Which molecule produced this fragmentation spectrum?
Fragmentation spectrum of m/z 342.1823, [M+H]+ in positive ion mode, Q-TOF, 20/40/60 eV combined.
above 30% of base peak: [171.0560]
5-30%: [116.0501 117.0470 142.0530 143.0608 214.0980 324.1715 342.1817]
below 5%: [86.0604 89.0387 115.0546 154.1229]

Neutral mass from [M+H]+: 342.1823 - 1.0073 = 341.1750 Da.
A 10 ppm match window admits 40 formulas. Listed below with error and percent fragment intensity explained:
C10H25FN7O3P +2.8 ppm, 74%
C19H23N3O3 +3.2 ppm, 97%
C9H21F2N9O3 +4.3 ppm, 71%
C16H25ClFN5 -9.5 ppm, 76%
C19H23N3O3 explains m/z 324.1715 as C19H22N3O2+, a fragment for which C16H25ClFN5 has no subformula.
Formula C19H23N3O3 matches the most product ion signal (+3.2 ppm, 10 rings plus double bonds).
Peak-by-peak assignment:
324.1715 C19H22N3O2+, loss of water (H2O)
214.0980 C12H12N3O+, loss of C7H12O2
171.0560 C10H7N2O+, loss of C9H17NO2
154.1229 C9H16NO+, loss of C10H8N2O2
143.0608 C9H7N2+, loss of C10H17NO3
142.0530 C9H6N2+, loss of C10H18NO3
116.0501 C8H6N+, loss of C11H18N2O3
89.0387 C7H5+, loss of C12H19N3O3
86.0604 C4H8NO+, loss of C15H16N2O2
Answer: C19H23N3O3, O=C(c1ccc(-n2cccn2)cc1)N1CCOCC1C1CCCC1O
